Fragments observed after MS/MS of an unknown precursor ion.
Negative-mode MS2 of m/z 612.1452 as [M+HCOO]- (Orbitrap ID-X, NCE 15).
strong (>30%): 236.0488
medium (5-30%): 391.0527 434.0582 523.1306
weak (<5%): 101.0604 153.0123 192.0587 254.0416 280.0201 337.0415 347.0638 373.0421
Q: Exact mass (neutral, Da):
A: 567.1458
Q: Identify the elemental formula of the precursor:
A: C24H30N5O10S2-
Q: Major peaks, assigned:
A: 523.1306 C22H27N4O7S2-
Q: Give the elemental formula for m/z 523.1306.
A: C22H27N4O7S2-
Q: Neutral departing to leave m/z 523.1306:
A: C2H3NO3
Q: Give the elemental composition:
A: C23H29N5O8S2
Q: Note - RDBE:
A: 12
Q: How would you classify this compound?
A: Lactams / Beta lactams
Q: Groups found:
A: ester; amide; lactam; aniline nitrogen; carbamate; thioether; thiazole
Q: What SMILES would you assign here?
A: c1sc(N)nc1C(=CCC)C(=O)NC1C(=O)N2C(C(=O)OCOC(=O)C(C)(C)C)=C(COC(N)=O)CSC12
Q: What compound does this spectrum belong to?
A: Cefcapene pivoxil
